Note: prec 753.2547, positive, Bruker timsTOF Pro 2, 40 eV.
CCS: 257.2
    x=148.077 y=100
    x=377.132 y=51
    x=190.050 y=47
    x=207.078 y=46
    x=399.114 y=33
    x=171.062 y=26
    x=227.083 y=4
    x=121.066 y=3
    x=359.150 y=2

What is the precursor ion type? [2M+H]+
Determine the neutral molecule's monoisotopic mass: 376.1235
What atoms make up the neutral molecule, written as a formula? C19H18F2N2O4
Top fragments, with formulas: 190.050 C10H8NO3+
Structural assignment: CC(NC(=O)c1cccc(N2CCOC2=O)c1)c1ccccc1OC(F)F
